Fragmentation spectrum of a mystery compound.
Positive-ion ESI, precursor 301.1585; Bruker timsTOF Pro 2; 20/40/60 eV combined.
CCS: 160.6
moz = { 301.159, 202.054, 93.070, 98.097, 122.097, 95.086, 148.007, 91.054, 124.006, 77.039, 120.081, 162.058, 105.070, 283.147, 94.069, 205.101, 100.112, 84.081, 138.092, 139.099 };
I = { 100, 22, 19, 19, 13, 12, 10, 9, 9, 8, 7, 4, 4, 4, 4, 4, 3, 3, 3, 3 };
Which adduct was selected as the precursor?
[M+H]+
Based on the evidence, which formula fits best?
C14H24N2O3S
Assigned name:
4-[(3-methylpiperidin-1-yl)sulfonyl]-10-oxa-4-azatricyclo[5.2.1.0,2,6]decane
Top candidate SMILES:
CC1CCCN(S(=O)(=O)N2CC3C4CCC(O4)C3C2)C1
